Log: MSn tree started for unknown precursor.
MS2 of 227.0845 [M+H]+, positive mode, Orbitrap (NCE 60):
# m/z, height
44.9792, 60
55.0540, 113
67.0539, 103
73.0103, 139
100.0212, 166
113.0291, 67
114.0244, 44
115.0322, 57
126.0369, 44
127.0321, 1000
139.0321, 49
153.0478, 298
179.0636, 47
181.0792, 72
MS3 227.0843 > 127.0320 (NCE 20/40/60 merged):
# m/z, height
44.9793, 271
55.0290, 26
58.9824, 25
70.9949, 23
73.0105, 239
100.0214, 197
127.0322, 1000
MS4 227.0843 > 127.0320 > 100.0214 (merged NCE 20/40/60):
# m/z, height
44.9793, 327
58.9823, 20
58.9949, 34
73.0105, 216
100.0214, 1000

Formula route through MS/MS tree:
C10H15N2O2S+ -(C5H8O2)-> C5H7N2S+ -(CHN)-> C4H6NS+
1. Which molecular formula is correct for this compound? C10H14N2O2S
2. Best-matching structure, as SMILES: Cc1csc(N2CCC(C(=O)O)CC2)n1
